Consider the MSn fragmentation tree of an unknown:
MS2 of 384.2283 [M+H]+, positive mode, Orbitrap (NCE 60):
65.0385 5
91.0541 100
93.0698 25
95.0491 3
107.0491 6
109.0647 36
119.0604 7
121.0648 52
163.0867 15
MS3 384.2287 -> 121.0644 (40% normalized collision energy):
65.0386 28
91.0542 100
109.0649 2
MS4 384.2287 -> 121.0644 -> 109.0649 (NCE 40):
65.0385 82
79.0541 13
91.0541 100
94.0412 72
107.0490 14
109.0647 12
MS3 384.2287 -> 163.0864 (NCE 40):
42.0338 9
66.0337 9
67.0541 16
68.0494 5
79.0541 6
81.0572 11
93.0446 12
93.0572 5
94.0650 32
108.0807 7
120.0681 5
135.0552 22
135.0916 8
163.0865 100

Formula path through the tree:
C22H30N3O3+ -(C14H21N3O2)-> C8H9O+ -(C)-> C7H9O+
C22H30N3O3+ -(C13H19NO2)-> C9H11N2O+
Question: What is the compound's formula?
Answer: C22H29N3O3
Question: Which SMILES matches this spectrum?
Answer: COc1ccccc1CN(CC1CCCO1)C(=O)c1c2c(nn1C)CCCC2
